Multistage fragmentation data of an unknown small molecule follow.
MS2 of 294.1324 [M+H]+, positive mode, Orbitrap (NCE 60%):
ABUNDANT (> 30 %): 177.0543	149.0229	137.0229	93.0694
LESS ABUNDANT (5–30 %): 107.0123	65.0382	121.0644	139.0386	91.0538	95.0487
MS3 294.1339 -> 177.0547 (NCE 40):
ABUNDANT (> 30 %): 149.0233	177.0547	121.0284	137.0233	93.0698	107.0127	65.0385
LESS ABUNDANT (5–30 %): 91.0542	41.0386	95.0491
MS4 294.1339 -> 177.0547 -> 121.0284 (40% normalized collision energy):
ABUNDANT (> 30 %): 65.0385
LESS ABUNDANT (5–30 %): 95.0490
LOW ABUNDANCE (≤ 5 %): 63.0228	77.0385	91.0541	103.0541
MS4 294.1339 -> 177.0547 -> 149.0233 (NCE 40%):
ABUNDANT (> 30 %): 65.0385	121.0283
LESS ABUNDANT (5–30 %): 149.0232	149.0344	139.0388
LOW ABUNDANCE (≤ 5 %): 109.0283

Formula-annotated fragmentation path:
C15H20NO5+ -(C5H11NO2)-> C10H9O3+ -(C3H4O)-> C7H5O2+
C15H20NO5+ -(C5H11NO2)-> C10H9O3+ -(C2H4)-> C8H5O3+
formula: C15H19NO5
smiles: CC(C)C(NC(=O)c1ccc2c(c1)OCCCO2)C(=O)O
